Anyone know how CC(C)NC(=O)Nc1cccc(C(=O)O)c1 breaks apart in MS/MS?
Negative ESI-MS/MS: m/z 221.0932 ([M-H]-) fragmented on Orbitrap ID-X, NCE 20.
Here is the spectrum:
strong (>30%): 136.0400
medium (5-30%): 92.0501 177.1030
weak (<5%): 221.0931
